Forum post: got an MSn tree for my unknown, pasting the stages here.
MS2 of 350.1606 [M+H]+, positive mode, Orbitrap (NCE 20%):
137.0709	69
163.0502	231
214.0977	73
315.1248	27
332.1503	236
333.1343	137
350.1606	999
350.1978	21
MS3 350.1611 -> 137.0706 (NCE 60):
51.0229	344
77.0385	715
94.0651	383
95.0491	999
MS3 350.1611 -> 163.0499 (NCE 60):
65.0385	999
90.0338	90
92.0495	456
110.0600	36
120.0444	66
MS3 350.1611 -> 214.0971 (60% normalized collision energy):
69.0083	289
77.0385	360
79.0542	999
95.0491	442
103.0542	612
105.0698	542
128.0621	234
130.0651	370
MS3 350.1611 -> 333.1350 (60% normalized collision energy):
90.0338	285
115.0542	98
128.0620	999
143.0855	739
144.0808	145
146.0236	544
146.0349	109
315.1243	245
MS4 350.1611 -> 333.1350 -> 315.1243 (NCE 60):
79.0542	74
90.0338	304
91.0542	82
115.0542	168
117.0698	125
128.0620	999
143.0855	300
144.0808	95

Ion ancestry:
C19H20N5O2+ -(C12H11N3O)-> C7H9N2O+
C19H20N5O2+ -(C11H13N3)-> C8H7N2O2+
C19H20N5O2+ -(C7H8N2O)-> C12H12N3O+
C19H20N5O2+ -(H3N)-> C19H17N4O2+ -(H2O)-> C19H15N4O+
1. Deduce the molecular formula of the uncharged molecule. C19H19N5O2
2. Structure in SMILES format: Cc1cc(C)cc(-c2cc(NC(=O)c3ccc(NC(N)=O)cc3)n[nH]2)c1
